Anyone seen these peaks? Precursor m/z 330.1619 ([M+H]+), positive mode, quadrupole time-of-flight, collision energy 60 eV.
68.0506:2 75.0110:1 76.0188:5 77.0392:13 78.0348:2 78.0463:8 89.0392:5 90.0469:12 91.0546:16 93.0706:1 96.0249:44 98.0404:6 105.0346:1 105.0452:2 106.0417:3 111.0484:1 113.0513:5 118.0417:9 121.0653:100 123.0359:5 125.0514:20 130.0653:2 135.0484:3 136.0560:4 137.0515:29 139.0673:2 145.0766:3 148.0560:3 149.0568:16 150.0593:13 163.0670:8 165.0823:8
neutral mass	329.1540
candidate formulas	C18H20FN3O2 (+2.0 ppm), C10H24FN5O4S (+4.0 ppm), C10H25ClFN7S (-5.6 ppm), C15H21F6N (-9.7 ppm); 40 CHNOPSFCl formulas within 10 ppm
formula	C18H20FN3O2
diagnostic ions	91.0546 = benzyl/tropylium
smiles	COC(=O)c1ccc(CNC2CCN(c3ncccc3F)C2)cc1
